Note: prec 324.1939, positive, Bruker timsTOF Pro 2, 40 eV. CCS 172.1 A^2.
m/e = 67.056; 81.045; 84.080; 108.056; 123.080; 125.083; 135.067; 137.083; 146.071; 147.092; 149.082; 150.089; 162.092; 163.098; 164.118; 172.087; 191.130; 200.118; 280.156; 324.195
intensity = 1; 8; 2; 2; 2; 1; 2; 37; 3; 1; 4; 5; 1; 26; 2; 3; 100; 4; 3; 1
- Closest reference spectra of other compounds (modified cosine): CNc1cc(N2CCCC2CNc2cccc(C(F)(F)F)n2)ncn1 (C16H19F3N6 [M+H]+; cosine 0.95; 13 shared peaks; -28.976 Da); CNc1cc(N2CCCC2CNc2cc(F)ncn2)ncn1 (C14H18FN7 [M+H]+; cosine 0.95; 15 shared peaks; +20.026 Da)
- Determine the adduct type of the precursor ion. [M+H]+
- If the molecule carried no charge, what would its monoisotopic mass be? 323.1858
- Formulas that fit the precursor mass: C17H21N7 (+2.4 ppm), C16H26ClN5 (-3.2 ppm), C16H28F3NS (-8.8 ppm); 25 CHNOPSFCl formulas within 10 ppm
- Formula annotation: C17H21N7
- Composition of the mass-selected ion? C17H22N7+
- Main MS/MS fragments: 200.118 C12H14N3+, 191.130 C10H15N4+, 163.098 C8H11N4+, 150.089 C7H10N4+, 149.082 C7H9N4+, 146.071 C8H8N3+, 137.083 C6H9N4+, 81.045 C4H5N2+
- Which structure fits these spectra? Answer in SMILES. CNc1cc(N2CCCC2CNc2cc(C#N)cc(C)n2)ncn1
